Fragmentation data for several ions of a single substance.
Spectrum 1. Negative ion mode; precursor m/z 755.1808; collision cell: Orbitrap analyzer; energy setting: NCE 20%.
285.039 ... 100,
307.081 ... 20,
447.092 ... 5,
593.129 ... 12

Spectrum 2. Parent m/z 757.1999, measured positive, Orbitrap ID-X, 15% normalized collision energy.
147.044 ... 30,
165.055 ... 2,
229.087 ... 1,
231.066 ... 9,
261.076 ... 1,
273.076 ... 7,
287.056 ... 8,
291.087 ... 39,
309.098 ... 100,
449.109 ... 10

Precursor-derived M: 756.1881 from 755.1808 as [M-H]-, 756.1926 from 757.1999 as [M+H]+.
- Neutral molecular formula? C36H36O18
- Fragmentation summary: from the [M+H]+ precursor, 449.109 C21H21O11+, 309.098 C15H17O7+, 291.087 C15H15O6+, 231.066 C13H11O4+, 147.044 C9H7O2+
- Ontology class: Phenylpropanoids and polyketides > Flavonoids > Flavonoid glycosides
- What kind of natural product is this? Shikimates and Phenylpropanoids; Flavonoids; Flavonols
- Structure, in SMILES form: O=C(C=Cc1ccc(O)cc1)OC1C(Oc2c(-c3ccc(O)cc3)oc3cc(OC4OC(CO)C(O)C(O)C4O)cc(O)c3c2=O)OC(CO)C(O)C1O
- What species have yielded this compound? Ononis vaginalis, Allium victorialis
